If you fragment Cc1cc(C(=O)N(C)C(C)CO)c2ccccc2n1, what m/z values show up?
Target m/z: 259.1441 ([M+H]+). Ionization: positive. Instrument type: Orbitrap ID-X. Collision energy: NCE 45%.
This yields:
144.081 100
201.102 98
143.073 38
259.144 27
160.076 25
173.107 14
172.076 6
130.065 5
